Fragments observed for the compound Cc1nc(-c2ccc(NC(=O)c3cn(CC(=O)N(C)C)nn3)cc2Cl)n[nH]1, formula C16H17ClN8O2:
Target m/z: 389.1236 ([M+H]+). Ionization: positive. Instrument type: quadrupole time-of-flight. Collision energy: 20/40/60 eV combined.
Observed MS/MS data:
86.0613;0.124 "C4H8NO+"
115.0874;0.252
127.0875;0.042
151.0066;0.058
153.0668;0.283
163.0065;0.043 "C8H4ClN2+"
178.0173;0.076 "C8H5ClN3+"
181.0410;0.064
193.0412;0.088
205.0531;0.081
208.0519;0.091
209.0597;0.288
219.0440;0.918
235.0389;0.675 "C10H8ClN4O+"
252.0888;0.045 "C13H10N5O+"
260.0705;0.261 "C12H11ClN5+"
261.0606;0.063
288.0655;0.481 "C13H11ClN5O+"
316.0598;0.053
389.1243;1.000 "C16H18ClN8O2+"
CCS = 204.1
